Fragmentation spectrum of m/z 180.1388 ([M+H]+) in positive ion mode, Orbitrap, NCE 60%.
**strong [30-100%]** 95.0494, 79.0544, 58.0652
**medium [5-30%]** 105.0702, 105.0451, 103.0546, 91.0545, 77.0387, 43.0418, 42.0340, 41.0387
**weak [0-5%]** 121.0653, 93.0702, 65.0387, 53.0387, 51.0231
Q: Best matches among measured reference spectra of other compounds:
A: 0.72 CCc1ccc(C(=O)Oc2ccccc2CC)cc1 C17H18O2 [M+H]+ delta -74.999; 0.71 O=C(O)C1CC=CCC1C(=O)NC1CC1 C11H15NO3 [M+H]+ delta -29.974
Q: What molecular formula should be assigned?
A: C11H17NO
Q: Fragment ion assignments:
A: 103.0546 C8H7+, 79.0544 C6H7+, 58.0652 C3H8N+, 43.0418 C2H5N+, 42.0340 C2H4N+
Q: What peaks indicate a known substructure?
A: 77.0387 = phenyl
Q: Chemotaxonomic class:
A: Benzenoids / Phenol ethers
Q: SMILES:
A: Cc1cccc(C)c1OCC(C)N
Q: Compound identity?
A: Mexiletine
